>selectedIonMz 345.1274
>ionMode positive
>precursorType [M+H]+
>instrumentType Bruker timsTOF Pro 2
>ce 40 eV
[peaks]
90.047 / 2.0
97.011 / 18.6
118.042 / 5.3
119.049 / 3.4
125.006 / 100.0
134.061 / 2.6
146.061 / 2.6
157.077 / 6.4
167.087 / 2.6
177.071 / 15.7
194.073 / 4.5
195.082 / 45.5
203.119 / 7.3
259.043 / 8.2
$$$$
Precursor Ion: C18H21N2O3S+
Fragments: 259.043 C14H11O3S+; 203.119 C12H15N2O+; 157.077 C10H9N2+; 125.006 C6H5OS+; 119.049 C8H7O+; 118.042 C8H6O+; 97.011 C5H5S+
Formula: C18H20N2O3S
Rdbe: 10
Groups: amide, sulfone, primary amine, benzene ring, pyrrolidine
Smiles: NC1CCN(C(=O)c2ccccc2CS(=O)(=O)c2ccccc2)C1
